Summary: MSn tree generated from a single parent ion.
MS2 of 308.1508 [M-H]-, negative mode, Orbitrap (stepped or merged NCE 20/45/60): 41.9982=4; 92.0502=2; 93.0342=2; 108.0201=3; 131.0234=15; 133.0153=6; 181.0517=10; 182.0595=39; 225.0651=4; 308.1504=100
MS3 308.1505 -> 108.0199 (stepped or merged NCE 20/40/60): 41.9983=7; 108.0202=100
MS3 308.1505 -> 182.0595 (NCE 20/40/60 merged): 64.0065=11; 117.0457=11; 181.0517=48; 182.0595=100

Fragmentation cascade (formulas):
C17H18N5O- -(C7H12NO)-> C10H6N4-
Determine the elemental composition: C17H19N5O
Predicted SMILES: c1ccc(Oc2nc(NC3CCCCC3)c3[nH]cnc3n2)cc1
